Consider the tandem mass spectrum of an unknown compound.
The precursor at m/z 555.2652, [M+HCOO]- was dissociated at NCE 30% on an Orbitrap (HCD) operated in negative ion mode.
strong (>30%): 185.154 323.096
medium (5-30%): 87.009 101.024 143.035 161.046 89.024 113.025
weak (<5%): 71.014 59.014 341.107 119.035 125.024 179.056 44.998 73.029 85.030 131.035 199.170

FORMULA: C23H42O12
SMILES: CC(C)CCCCCCCC(=O)OCC1OC(OC2OC(CO)C(O)C(O)C2O)C(O)C(O)C1O
